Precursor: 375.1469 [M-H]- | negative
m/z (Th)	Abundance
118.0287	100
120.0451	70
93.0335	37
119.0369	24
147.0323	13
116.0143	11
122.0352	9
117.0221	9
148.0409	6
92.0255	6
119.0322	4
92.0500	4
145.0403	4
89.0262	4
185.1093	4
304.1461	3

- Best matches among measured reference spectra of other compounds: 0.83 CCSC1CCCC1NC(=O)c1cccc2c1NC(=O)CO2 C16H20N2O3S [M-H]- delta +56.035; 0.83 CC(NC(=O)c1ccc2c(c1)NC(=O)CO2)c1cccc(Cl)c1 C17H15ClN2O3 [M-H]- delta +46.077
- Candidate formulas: C21H20N4O3 (+1.7 ppm), C13H25ClN8OS (-5.0 ppm), C16H26FN2O5P (-5.7 ppm); 104 CHNOPSFCl formulas within 10 ppm
- Chemical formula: C21H20N4O3
- What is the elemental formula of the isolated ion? C21H19N4O3-
- Compound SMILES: c1(NC(=O)c2ccc3c(c2)OCC(=O)N3)cc(C)n(-c2cc(C)cc(C)c2)n1
- Instrument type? Bruker timsTOF Pro 2
- CE: 60 eV
- Collision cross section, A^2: 222.4
